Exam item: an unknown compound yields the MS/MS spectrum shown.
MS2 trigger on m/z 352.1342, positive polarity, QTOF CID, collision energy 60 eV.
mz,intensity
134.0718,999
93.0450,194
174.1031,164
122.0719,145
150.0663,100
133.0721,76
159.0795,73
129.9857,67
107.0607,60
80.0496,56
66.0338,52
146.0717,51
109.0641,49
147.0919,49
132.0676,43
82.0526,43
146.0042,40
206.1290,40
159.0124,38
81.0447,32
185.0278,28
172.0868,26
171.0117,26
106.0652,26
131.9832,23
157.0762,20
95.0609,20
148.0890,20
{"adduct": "[M+H]+", "fragments": "174.1031 C10H12N3+, 134.0718 C7H8N3+, 93.0450 C5H5N2+", "formula": "C16H19ClFN5O", "groups": "methoxy; aniline nitrogen; pyridine; pyrrolidine; pyrimidine; aryl fluoride; aryl chloride", "smiles": "COC1CC(CNc2ncc(Cl)cc2F)N(c2cc(C)ncn2)C1", "name": "5-chloro-3-fluoro-N-{[(2S,4S)-4-methoxy-1-(6-methylpyrimidin-4-yl)pyrrolidin-2-yl]methyl}pyridin-2-amine"}
